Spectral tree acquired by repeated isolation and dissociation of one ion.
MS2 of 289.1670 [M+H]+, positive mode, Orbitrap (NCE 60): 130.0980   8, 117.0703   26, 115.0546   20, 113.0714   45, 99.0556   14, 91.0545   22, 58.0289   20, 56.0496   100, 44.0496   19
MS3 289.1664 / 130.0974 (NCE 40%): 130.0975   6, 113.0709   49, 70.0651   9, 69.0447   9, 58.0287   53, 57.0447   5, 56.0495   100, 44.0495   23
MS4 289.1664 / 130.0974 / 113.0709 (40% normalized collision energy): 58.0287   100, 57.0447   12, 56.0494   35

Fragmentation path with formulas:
C15H21N4O2+, minus C10H9NO gives C5H12N3O+, minus H3N gives C5H9N2O+
FORMULA: C15H20N4O2
SMILES: CNC(=O)NC1CN(C(=O)NC2CC2c2ccccc2)C1
